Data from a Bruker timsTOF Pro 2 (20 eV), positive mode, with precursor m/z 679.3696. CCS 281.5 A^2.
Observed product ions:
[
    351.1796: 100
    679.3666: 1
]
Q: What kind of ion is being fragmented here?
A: [2M+Na]+
Q: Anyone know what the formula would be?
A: C18H24N4O2
Q: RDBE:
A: 9
